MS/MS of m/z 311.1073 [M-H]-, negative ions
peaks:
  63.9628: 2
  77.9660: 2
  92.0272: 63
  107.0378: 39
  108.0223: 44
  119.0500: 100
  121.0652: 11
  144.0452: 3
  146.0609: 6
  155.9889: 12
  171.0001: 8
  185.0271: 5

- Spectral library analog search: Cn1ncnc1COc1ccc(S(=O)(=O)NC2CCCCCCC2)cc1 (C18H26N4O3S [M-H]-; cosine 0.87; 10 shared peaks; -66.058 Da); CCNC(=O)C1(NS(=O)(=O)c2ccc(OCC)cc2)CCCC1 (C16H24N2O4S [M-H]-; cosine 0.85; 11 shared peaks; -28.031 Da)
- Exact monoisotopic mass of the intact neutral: 312.1144
- Chemical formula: C14H20N2O4S
- Assigned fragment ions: 185.0271 C8H9O3S-, 155.9889 C6H4O3S-, 121.0652 C8H9O-, 119.0500 C8H7O-, 92.0272 C6H4O-
- Structural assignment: c1cc(S(=O)(=O)NC2CCCC2C(N)=O)ccc1OCC
- Which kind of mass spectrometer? Bruker timsTOF Pro 2
- Which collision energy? 60 eV
- Collision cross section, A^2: 176.3
